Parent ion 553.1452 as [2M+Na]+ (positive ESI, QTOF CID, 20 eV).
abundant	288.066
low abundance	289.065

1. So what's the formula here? C13H15NO3S
2. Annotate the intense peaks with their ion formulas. 288.066 C13H15NNaO3S+
